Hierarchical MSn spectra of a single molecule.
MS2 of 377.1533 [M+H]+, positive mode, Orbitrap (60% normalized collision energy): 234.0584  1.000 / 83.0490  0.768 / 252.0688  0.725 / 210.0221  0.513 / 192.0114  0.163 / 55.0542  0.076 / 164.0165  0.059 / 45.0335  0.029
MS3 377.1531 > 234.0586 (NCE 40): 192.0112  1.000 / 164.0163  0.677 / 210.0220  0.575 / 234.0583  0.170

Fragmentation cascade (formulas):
C19H25N2O4S+ -(C7H13NO2)-> C12H12NO2S+
Formula	C19H24N2O4S
Smiles	CCCn1ccc2sc(C)c(C(=O)N3CCC4(CC3)OCCO4)c2c1=O
Name	3-{1,4-DIOXA-8-AZASPIRO[4.5]DECANE-8-CARBONYL}-2-METHYL-5-PROPYL-4H,5H-THIENO[3,2-C]PYRIDIN-4-ONE
